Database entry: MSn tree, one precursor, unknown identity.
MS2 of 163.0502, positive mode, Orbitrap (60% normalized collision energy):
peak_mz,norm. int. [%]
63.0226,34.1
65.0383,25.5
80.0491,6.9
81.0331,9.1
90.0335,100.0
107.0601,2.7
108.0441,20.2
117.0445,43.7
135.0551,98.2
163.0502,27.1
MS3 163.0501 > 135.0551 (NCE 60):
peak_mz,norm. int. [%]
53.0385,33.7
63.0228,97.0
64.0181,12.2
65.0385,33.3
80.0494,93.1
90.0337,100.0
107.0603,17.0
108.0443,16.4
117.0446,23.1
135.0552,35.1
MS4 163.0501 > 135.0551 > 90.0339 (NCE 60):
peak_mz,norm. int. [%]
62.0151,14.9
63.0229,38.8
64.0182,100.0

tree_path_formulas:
C8H7N2O2+ -(CO)-> C7H7N2O+ -(CH3NO)-> C6H4N+
Q: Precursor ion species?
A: [M+H]+
Q: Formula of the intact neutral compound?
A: C8H6N2O2
Q: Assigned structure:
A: O=C(O)c1cccn2ccnc12
